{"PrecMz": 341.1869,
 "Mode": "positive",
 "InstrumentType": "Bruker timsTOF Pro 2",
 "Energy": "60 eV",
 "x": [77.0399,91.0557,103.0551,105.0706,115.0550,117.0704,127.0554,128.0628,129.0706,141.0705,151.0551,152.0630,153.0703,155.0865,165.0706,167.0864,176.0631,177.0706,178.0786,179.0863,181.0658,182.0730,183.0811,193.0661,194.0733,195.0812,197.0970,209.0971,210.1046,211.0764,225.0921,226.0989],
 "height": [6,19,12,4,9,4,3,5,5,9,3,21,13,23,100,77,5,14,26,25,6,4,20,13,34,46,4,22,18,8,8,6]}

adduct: [M+H]+
formula: C20H24N2O3
smiles: c1cccc(C(Cc2ccc(OC)c(OC)c2)NC(=O)N2CCC2)c1
name: N-[2-(3,4-dimethoxyphenyl)-1-phenylethyl]azetidine-1-carboxamide
